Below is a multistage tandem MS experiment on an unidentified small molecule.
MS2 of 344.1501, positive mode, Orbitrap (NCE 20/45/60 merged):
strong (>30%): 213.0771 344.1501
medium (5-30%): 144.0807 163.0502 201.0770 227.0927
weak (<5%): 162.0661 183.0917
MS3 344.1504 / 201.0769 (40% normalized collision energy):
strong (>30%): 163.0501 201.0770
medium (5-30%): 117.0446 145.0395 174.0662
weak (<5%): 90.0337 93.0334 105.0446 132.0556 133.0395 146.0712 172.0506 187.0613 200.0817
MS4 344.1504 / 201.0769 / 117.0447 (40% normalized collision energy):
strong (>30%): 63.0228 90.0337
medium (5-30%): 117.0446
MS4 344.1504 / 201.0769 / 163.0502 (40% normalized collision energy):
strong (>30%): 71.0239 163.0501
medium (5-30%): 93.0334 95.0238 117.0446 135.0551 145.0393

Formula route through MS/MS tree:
C20H18N5O+, minus C10H9N gives C10H9N4O+
ADDUCT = [M+H]+
FORMULA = C20H17N5O
SMILES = c1coc(-c2ccnc3nc(CCCc4c[nH]c5ccccc45)nn23)c1
NAME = 7-(2-furyl)-2-[3-(1H-indol-3-yl)propyl][1,2,4]triazolo[1,5-a]pyrimidine
